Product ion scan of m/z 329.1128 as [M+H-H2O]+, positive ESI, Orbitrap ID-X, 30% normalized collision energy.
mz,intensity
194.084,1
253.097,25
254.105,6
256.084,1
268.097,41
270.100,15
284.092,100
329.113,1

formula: C17H18N2O6
smiles: COC(=O)C1=C(C)NC(C)=C(C(=O)OC)C1c1ccccc1[N+](=O)[O-]
name: nifedipine
